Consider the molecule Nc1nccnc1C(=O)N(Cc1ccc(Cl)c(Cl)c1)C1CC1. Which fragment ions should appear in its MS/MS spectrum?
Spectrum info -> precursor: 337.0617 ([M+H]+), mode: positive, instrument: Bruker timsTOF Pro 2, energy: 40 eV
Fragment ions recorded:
94.0408 | 16
95.0483 | 5
96.0565 | 23
109.0641 | 3
123.0002 | 4
134.0720 | 4
158.9771 | 100
216.0333 | 4
CCS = 179.0
